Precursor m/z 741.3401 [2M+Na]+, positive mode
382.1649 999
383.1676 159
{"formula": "C18H22FN5O2", "fragments": "382.1649 C18H22FN5NaO2+", "instrument": "Bruker timsTOF Pro 2", "collision_energy": "40 eV", "ccs": "288.4"}
